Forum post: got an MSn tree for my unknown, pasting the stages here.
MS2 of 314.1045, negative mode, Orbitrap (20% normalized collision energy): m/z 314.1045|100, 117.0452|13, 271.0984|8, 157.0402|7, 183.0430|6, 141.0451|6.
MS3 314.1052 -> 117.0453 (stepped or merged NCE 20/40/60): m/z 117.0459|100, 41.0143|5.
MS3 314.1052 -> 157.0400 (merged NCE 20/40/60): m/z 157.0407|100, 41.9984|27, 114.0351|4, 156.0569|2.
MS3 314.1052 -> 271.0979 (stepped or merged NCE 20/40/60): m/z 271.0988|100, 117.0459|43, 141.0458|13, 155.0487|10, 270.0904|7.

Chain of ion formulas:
C18H12N5O- -(C11H7N3O)-> C7H5N2-
C18H12N5O- -(CHNO)-> C17H11N4-
Name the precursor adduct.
[M-H]-
Elemental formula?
C18H13N5O
Translate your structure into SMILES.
c1(-c2cccc3cc[nH]c23)nc(Cn2cnc3ccccc32)no1
